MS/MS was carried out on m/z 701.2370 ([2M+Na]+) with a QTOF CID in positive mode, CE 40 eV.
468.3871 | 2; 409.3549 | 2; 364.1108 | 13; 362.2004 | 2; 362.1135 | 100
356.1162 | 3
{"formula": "C17H22ClNO4"}
